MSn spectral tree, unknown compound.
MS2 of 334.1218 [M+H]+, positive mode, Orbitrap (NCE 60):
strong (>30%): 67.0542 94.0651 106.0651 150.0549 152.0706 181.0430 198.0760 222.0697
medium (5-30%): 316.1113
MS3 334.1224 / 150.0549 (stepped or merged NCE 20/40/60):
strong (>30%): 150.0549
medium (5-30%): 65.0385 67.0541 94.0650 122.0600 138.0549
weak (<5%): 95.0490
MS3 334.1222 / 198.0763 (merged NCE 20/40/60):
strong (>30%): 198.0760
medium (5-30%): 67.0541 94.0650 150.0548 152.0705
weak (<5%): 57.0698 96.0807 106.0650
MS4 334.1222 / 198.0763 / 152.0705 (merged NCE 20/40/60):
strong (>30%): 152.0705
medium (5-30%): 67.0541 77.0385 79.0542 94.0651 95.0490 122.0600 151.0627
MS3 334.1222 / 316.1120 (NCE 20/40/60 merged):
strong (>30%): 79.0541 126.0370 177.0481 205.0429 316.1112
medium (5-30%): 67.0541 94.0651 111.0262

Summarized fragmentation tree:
C16H20N3O3S+, minus C8H12N2OS gives C8H8NO2+
C16H20N3O3S+, minus H2O gives C16H18N3O2S+
1. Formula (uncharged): C16H19N3O3S
2. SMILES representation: O=C(Nc1nc2c(s1)CCCC2)c1coc(C2CCOCC2)n1
